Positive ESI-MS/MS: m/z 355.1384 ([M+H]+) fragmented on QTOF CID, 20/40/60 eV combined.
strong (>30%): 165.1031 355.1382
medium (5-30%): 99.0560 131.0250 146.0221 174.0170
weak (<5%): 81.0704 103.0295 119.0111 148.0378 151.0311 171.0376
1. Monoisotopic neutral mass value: 354.1304
2. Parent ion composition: C16H18F3N4O2+
3. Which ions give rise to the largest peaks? 174.0170 C7H3F3NO+; 148.0378 C6H5F3N+; 146.0221 C6H3F3N+; 99.0560 C4H7N2O+
4. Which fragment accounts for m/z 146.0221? C6H3F3N+
5. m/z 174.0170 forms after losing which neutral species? C9H15N3O
6. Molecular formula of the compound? C16H17F3N4O2
7. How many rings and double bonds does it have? 9
8. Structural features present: amide, pyridine, trifluoromethyl
9. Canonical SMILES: Cc1nnc(CC2CCC(NC(=O)c3ccncc3C(F)(F)F)C2)o1
